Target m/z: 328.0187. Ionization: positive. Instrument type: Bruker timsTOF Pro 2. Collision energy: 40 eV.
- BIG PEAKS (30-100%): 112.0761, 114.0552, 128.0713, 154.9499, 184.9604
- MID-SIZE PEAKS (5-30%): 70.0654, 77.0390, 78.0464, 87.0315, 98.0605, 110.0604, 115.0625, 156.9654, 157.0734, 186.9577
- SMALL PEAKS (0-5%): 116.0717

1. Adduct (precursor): [M+H]+
2. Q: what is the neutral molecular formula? C13H14BrNO4
3. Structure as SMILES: O=C(O)C1CCN(C(=O)COc2cccc(Br)c2)C1
